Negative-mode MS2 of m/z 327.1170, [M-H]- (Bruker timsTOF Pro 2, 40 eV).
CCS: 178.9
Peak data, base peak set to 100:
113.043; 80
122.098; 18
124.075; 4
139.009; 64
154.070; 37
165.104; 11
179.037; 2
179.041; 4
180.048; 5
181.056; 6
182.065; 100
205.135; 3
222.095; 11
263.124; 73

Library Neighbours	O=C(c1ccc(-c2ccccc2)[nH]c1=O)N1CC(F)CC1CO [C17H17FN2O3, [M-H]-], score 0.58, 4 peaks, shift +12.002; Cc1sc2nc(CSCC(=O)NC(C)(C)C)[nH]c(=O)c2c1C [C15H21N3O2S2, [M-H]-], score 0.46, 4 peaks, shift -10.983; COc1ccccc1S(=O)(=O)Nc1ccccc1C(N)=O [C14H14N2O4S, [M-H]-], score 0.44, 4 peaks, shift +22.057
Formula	C15H21FN2O3S
Fragments	222.095 C12H16NOS-; 182.065 C9H12NOS-; 181.056 C9H11NOS-; 180.048 C9H10NOS-; 139.009 C6H5NOS-
Smiles	Cc1nc(CC(C)C)c(C(=O)N2CCC(CF)(C(=O)O)C2)s1
